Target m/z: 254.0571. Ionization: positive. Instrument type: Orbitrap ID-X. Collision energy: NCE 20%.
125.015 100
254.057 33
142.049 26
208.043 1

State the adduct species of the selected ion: [M+H]+. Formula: C12H12ClNO3. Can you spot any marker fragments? 125.015 = chlorobenzyl. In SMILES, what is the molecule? O=C(O)C1CC(=O)N(Cc2ccccc2Cl)C1.
